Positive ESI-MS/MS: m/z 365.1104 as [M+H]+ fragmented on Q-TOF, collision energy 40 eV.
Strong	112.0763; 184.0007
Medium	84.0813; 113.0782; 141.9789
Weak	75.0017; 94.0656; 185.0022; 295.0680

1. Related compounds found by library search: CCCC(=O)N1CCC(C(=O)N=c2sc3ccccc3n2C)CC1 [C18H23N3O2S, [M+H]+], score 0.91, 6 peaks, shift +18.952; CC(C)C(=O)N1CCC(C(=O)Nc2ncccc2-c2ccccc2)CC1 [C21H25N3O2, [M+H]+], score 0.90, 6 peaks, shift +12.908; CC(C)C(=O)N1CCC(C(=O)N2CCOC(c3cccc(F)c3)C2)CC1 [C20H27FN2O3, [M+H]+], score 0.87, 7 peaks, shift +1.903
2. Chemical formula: C16H20N4O2S2
3. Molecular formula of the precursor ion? C16H21N4O2S2+
4. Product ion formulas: 184.0007 C6H6N3S2+; 112.0763 C6H10NO+; 84.0813 C5H10N+
5. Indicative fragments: 84.0813 = tetrahydropyridinium (piperidine type)
6. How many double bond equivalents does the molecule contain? 9
7. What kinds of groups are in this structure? amide, piperidine, thiophene
8. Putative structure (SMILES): CC(C)C(=O)N1CCC(C(=O)Nc2nc(-c3cccs3)ns2)CC1
